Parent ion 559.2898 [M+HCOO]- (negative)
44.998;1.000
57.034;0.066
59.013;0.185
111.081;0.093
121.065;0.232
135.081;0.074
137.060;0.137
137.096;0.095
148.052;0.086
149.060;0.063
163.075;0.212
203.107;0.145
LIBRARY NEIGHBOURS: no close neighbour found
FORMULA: C30H42O7
FRAGMENTS: 203.107 C13H15O2-, 163.075 C10H11O2-, 137.096 C9H13O-, 137.060 C8H9O2-, 121.065 C8H9O-
GROUPS: ketone; alcohol; steroid-type tetracycle
NAME: Cucurbitacin I
SMILES: CC(C)(O)C=CC(=O)C(C)(O)C1C(O)CC2(C)C3CC=C4C(C=C(O)C(=O)C4(C)C)C3(C)C(=O)CC12C
MAIN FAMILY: Cucurbitaceae
INSTRUMENT: Orbitrap ID-X
COLLISION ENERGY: NCE 60
